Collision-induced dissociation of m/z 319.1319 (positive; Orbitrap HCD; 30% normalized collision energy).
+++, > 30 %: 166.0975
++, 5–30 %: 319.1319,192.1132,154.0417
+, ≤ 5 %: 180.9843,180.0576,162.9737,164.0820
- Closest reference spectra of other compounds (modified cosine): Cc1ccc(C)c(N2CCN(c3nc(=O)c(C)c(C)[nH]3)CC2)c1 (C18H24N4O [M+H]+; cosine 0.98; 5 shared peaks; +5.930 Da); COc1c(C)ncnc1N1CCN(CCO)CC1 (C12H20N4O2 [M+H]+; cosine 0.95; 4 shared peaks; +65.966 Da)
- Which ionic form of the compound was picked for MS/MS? [M+H]+
- Formula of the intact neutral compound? C16H19ClN4O
- Product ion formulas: 192.1132 C10H14N3O+, 166.0975 C8H12N3O+, 154.0417 C8H9ClN+
- Fragment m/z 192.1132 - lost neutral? C6H6ClN
- Please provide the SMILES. CCc1cc(=O)nc(N2CCN(c3ccccc3Cl)CC2)[nH]1
